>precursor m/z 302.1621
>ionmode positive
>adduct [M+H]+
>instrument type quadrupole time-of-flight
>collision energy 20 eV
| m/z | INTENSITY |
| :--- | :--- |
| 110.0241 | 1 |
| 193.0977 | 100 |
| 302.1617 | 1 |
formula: C15H19N5O2
smiles: Cc1cc(C(=O)N2CCCC2Cn2cc(C3CC3)nn2)no1
